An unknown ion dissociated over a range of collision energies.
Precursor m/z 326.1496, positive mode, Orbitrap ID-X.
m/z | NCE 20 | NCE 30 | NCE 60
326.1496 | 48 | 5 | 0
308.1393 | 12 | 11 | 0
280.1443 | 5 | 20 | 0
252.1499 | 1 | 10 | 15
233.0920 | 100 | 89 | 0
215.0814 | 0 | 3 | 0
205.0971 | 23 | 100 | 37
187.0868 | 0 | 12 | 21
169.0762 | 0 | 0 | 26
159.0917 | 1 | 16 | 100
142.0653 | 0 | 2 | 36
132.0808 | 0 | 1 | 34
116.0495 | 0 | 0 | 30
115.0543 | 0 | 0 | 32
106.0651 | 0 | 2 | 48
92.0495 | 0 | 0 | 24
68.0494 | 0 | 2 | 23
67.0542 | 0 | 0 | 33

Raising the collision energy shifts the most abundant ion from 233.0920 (C12H13N2O3+) to 159.0917 (C10H11N2+).
1. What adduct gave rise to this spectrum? [M+H]+
2. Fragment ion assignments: 308.1393 C18H18N3O2+; 280.1443 C17H18N3O+; 252.1499 C16H18N3+; 233.0920 C12H13N2O3+; 205.0971 C11H13N2O2+; 187.0868 C11H11N2O+; 169.0762 C11H9N2+; 159.0917 C10H11N2+
3. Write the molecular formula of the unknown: C18H19N3O3
4. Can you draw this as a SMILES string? O=C(O)c1cccc(N2CCCC(C(=O)Nc3ccccc3)C2)n1
